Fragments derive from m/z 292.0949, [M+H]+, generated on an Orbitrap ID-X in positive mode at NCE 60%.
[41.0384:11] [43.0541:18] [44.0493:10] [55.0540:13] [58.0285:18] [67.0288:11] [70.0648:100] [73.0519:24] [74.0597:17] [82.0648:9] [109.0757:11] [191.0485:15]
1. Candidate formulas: C12H18ClNO5 (+0.9 ppm), C13H22ClNS2 (-2.0 ppm), C14H17N3S2 (+4.2 ppm), C10H17N3O5S (-4.4 ppm); 23 CHNOPSFCl formulas within 5 ppm
2. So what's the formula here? C10H17N3O5S
3. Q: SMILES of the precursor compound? CC(C)c1ncc(S(=O)(=O)NC(COC)C(=O)O)[nH]1
